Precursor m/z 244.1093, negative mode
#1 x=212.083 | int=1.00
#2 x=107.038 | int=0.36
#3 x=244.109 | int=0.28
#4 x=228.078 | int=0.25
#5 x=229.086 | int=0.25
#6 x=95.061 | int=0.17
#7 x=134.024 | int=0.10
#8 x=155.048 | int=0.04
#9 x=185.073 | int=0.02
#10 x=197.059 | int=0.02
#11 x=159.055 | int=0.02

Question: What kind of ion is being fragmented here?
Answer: [M-H]-
Question: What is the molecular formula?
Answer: C13H15N3O2
Question: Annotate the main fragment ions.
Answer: 229.086 C12H11N3O2-, 228.078 C12H10N3O2-, 212.083 C12H10N3O-, 107.038 C6H5NO-, 95.061 C5H7N2-
Question: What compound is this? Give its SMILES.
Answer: CCc1cc(C(=O)Nc2ccccc2OC)[nH]n1
Question: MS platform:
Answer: Bruker timsTOF Pro 2
Question: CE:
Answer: stepped 20/40/60 eV
Question: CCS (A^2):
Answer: 159.8
